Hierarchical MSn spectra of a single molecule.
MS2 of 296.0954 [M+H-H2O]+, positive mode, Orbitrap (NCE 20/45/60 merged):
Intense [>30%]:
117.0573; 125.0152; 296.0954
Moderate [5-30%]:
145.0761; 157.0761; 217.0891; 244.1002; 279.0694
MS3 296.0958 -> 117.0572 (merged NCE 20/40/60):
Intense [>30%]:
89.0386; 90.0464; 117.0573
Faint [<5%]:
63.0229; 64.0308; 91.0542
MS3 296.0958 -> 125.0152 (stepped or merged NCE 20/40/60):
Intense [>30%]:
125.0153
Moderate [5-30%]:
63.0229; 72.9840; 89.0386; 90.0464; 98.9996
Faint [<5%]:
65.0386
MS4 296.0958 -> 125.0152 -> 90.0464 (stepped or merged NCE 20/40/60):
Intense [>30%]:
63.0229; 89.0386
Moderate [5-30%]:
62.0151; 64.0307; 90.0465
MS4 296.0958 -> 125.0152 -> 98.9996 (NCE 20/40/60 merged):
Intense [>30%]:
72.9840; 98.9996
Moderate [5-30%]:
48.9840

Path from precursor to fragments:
C17H15ClN3+ -(C9H8ClN2)-> C8H7N+
C17H15ClN3+ -(C10H9N3)-> C7H6Cl+ -(Cl)-> C7H6+
C17H15ClN3+ -(C10H9N3)-> C7H6Cl+ -(C2H2)-> C5H4Cl+
Formula: C17H16ClN3O. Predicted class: Diphenylmethanes. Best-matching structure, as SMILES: C(N)C(O)(c1ccc(Cl)cc1)c1ccc(-c2cn[nH]c2)cc1.
